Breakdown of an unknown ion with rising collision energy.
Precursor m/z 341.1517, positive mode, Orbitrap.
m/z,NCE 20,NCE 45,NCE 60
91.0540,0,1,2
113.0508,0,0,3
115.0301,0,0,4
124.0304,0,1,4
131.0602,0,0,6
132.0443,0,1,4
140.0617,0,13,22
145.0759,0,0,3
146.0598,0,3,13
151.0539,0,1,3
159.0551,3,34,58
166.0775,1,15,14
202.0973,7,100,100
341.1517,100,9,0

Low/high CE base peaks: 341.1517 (C17H18FN6O+) / 202.0973 (C11H12N3O+).
Ionization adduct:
[M+H]+
Key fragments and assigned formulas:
202.0973 C11H12N3O+, 166.0775 C8H9FN3+, 159.0551 C9H7N2O+, 140.0617 C6H7FN3+
Neutral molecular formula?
C17H17FN6O
Putative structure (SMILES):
Cn1c(N2CCN(c3ncc(F)cn3)CC2)nc2ccccc2c1=O
